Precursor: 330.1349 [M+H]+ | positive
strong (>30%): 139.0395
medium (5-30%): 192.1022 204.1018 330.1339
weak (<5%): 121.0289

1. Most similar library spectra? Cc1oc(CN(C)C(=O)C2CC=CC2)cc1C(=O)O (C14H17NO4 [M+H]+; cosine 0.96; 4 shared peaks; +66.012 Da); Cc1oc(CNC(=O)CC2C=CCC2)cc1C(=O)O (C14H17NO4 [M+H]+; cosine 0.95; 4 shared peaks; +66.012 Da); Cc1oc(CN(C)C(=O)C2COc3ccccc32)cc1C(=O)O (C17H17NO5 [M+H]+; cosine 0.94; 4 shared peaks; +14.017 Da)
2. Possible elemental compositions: C18H19NO5 (+4.0 ppm), C8H18ClF2N9O (-4.5 ppm), C12H28NO3PS2 (+8.5 ppm); 43 CHNOPSFCl formulas within 10 ppm
3. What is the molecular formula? C18H19NO5
4. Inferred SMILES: Cc1oc(CN(C)C(=O)C2COc3ccccc3C2)cc1C(=O)O
5. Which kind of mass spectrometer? Bruker timsTOF Pro 2
6. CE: 20 eV
7. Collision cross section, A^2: 178.0
